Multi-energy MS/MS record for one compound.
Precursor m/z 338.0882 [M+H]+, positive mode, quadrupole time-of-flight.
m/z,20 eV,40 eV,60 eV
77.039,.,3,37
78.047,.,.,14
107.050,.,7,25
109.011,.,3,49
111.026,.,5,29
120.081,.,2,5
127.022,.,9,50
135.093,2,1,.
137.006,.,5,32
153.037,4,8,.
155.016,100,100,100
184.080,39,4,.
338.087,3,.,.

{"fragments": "184.080 C9H14NOS+; 155.016 C7H7O2S+; 137.006 C7H5OS+; 127.022 C6H7OS+; 111.026 C6H7S+; 109.011 C6H5S+; 78.047 C6H6+; 77.039 C6H5+", "formula": "C16H19NO3S2", "smiles": "Cc1sc(C(=O)O)cc1CN(C)Cc1ccc(S(C)=O)cc1"}
